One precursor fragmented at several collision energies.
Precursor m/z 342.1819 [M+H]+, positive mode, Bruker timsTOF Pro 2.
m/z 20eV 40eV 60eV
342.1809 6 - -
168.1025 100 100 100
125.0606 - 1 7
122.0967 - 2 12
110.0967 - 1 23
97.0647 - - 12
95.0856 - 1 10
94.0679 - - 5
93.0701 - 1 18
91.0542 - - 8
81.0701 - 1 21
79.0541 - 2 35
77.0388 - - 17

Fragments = 168.1025 C9H14NO2+, 122.0967 C8H12N+, 110.0967 C7H12N+, 97.0647 C6H9O+, 95.0856 C7H11+, 93.0701 C7H9+, 81.0701 C6H9+, 79.0541 C6H7+
Formula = C19H23N3O3
Smiles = O=C(O)C12CCCC1CN(Cc1nc(CCc3ccccc3)no1)C2
